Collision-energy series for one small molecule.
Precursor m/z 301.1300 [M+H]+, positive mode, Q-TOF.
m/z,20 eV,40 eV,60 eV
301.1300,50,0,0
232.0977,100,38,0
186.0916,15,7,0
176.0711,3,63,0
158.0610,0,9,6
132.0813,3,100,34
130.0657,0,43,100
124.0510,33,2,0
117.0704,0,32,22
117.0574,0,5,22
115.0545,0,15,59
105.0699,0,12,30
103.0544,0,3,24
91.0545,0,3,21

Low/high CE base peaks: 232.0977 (C13H14NO3+) / 130.0657 (C9H8N+).
1. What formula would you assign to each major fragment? 232.0977 C13H14NO3+; 186.0916 C12H12NO+; 176.0711 C10H10NO2+; 132.0813 C9H10N+; 130.0657 C9H8N+; 124.0510 C5H6N3O+; 117.0704 C9H9+; 117.0574 C8H7N+
2. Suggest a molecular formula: C15H16N4O3
3. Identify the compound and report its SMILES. C1c2ccccc2C(C(=O)O)CN1C(=O)CCn1cncn1
4. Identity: 2-[3-(1H-1,2,4-triazol-1-yl)propanoyl]-1,2,3,4-tetrahydroisoquinoline-4-carboxylic acid
